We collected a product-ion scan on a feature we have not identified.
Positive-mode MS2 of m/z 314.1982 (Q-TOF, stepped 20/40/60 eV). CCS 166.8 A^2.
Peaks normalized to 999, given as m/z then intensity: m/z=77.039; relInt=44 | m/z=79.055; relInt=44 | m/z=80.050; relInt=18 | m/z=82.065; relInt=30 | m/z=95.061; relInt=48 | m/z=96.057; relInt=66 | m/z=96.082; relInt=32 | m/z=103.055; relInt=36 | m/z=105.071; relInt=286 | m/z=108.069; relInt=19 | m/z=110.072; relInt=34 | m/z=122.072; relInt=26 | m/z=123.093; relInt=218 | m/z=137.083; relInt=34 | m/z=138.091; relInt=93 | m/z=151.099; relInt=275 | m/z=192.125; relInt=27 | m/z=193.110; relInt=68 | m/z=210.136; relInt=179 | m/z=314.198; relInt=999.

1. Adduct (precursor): [M+H]+
2. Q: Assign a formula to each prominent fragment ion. 151.099 C7H11N4+, 123.093 C7H11N2+, 105.071 C8H9+
3. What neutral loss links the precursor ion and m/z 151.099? C10H13NO
4. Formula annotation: C17H23N5O
5. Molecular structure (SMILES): n12c(C)nnc1CN(CCC(=O)NC(C)c1ccccc1)CC2
